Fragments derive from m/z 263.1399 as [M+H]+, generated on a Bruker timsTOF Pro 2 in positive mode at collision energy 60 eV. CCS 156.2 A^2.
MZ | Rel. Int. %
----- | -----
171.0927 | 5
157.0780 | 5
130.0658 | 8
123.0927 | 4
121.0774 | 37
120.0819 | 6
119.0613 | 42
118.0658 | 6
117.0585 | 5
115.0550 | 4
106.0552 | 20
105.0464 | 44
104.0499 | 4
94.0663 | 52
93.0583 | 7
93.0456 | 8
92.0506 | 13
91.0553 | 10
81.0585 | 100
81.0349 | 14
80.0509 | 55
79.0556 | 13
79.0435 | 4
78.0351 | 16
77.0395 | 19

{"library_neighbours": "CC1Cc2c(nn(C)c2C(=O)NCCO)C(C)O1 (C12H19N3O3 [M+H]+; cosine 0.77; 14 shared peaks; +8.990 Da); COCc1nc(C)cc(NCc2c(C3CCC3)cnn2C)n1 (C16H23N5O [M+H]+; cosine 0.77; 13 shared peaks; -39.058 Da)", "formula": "C14H18N2O3", "fragments": "119.0613 C7H7N2+; 105.0464 C6H5N2+; 94.0663 C6H8N+; 81.0585 C5H7N+; 80.0509 C5H6N+", "rdbe": "7", "smiles": "O=C(O)c1cccc(N2CCCC3(CCOC3)C2)n1"}
